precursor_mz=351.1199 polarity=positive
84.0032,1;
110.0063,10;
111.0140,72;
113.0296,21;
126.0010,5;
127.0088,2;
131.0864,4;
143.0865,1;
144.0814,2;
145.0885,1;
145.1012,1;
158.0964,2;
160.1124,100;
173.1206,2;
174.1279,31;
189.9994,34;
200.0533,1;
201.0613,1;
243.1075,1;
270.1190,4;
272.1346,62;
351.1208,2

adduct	[M+H]+
formula	C17H22N2O2S2
fragments	272.1346 C16H20N2S+, 160.1124 C11H14N+, 111.0140 C5H5NS+
smiles	CC1(C)CN(Cc2csc(CS(C)(=O)=O)n2)Cc2ccccc21
name	2-{[2-(methanesulfonylmethyl)-1,3-thiazol-4-yl]methyl}-4,4-dimethyl-1,2,3,4-tetrahydroisoquinoline
instrument	Bruker timsTOF Pro 2
collision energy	40 eV
ccs	177.6
